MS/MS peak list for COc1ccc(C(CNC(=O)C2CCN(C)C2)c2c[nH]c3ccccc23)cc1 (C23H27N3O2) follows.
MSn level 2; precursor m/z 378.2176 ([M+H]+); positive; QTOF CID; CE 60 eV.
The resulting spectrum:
[69.034, 203] "C4H5O+";[82.065, 357] "C5H8N+";[84.081, 999] "C5H10N+";[94.065, 106] "C6H8N+";[112.076, 157] "C6H10NO+";[121.065, 66] "C8H9O+";[133.065, 206] "C9H9O+";[150.092, 60] "C9H12NO+";[206.097, 113] "C15H12N+";[218.097, 123] "C16H12N+";[234.092, 92] "C16H12NO+";[235.098, 68] "C16H13NO+"
